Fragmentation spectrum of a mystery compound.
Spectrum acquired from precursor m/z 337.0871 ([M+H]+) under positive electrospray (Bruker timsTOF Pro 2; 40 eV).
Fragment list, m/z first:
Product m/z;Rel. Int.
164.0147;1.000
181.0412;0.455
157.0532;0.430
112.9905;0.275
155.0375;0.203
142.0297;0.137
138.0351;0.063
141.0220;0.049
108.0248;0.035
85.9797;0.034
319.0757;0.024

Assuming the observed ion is [M+H]+, M is 337.0871 - 1.0073 = 336.0798 Da.
Neutral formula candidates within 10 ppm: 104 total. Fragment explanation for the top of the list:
C11H15F2N4O4P -0.2 ppm, 100%
C10H11F3N6O4 +1.3 ppm, 100%
C13H13FN6O2S -1.9 ppm, 100%
C15H14ClFN4O2 +2.7 ppm, 100%
C14H14FN4O3P +3.2 ppm, 100%
Product-ion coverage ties C15H14ClFN4O2 with C10H11F3N6O4; formula assigned as C15H14ClFN4O2 (+2.7 ppm, RDBE 10).
Which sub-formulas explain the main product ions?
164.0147 C8H3FNO2+, loss of C7H12ClN3
157.0532 C7H10ClN2+, loss of C8H5FN2O2
155.0375 C7H8ClN2+, loss of C8H7FN2O2
138.0351 C7H5FNO+, loss of C8H10ClN3O
112.9905 C4H2ClN2+, loss of C11H13FN2O2
108.0248 C6H3FN+, loss of C9H12ClN3O2
Candidate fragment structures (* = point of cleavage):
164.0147 *C(=O)Nc1ccc(C(*)=O)c(F)c1
157.0532 *c1nc(C(C)C)ncc1Cl
155.0375 *c1nc(C(C)C)ncc1Cl
138.0351 *c1ccc(C(N)=O)c(F)c1
Final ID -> CC(C)c1ncc(Cl)c(C(=O)Nc2ccc(C(N)=O)c(F)c2)n1 | C15H14ClFN4O2
